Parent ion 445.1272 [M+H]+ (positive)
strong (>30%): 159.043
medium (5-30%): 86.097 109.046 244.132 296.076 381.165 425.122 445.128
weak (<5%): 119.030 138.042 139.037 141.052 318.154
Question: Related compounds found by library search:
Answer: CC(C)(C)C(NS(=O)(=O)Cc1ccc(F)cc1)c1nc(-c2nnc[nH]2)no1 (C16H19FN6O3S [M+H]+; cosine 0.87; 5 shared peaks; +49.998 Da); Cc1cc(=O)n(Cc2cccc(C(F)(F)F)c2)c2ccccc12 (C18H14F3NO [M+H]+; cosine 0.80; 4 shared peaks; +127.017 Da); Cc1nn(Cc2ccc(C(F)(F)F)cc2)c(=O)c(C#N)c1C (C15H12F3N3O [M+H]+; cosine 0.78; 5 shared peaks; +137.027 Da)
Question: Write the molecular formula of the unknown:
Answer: C17H19F3N6O3S
Question: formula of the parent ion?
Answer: C17H20F3N6O3S+
Question: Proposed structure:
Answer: CC(C)CC(NS(=O)(=O)Cc1cccc(C(F)(F)F)c1)c1nc(-c2nnc[nH]2)no1
Question: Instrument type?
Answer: Bruker timsTOF Pro 2
Question: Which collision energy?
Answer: stepped 20/40/60 eV
Question: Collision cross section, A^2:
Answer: 196.1
